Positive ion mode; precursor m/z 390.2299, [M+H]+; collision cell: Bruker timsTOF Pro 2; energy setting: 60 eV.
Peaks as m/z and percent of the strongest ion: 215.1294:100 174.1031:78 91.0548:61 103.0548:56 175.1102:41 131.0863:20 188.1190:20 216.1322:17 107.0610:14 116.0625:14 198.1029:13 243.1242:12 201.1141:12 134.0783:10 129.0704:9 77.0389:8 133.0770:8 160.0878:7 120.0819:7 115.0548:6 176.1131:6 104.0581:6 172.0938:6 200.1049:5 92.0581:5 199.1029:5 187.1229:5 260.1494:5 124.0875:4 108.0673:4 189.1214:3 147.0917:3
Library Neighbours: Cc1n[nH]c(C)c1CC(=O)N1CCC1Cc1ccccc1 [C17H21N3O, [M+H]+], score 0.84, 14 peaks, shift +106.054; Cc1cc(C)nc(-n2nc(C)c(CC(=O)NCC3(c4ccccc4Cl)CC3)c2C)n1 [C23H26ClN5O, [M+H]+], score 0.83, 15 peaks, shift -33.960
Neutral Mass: 389.2216
Formula: C23H27N5O
Fragments: 215.1294 C12H15N4+, 174.1031 C10H12N3+, 91.0548 C7H7+
Groups: amide; benzene ring; pyrazole; pyrimidine
Name: 2-[1-(4,6-dimethylpyrimidin-2-yl)-3,5-dimethyl-1H-pyrazol-4-yl]-N-(1-phenylcyclobutyl)acetamide
Smiles: Cc1cc(C)nc(-n2nc(C)c(CC(=O)NC3(c4ccccc4)CCC3)c2C)n1
